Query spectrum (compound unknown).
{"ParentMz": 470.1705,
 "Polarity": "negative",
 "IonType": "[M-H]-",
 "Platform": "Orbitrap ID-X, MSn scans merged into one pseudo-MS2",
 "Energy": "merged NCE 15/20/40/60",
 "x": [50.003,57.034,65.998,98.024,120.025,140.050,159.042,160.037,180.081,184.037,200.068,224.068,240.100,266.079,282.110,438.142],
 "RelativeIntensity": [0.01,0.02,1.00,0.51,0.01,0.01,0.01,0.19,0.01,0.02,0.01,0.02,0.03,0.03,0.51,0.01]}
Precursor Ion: C25H23F3N3O3-
Fragments: 160.037 C7H5F3N-, 65.998 C3NO-
Formula: C25H24F3N3O3
Smiles: FC(F)(F)c1cccc(N2C(N)=C(C(=O)OC)C(c3cccnc3)C3=C2CC(C)(C)CC3=O)c1
